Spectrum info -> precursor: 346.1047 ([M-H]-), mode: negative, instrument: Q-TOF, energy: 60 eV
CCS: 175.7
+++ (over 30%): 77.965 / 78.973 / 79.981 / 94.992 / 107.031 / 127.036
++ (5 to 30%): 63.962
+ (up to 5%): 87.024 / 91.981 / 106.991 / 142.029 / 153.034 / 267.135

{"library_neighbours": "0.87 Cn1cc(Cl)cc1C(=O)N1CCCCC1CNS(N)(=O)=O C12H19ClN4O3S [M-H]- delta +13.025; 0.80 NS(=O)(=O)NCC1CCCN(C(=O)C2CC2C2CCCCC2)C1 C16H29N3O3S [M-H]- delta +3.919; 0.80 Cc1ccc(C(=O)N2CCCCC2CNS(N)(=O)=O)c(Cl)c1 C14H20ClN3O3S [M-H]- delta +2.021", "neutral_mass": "347.1115", "candidate_formulas": "C14H19F2N3O3S (+1.3 ppm), C11H20F3N3O4S (-2.0 ppm), C10H22ClN3O8 (+7.0 ppm), C11H23FNO8P (-7.4 ppm), C12H27FNO3PS2 (-9.9 ppm); 79 CHNOPSFCl formulas within 10 ppm", "formula": "C14H19F2N3O3S", "fragments": "127.036 C7H5F2-, 107.031 C7H4F-, 94.992 H3N2O2S-, 87.024 C7H3-, 79.981 H2NO2S-, 78.973 HNO2S-, 77.965 NO2S-, 63.962 O2S-", "rdbe": "6", "smiles": "NS(=O)(=O)NCC1CCCN(C(=O)c2ccc(C(F)F)cc2)C1"}
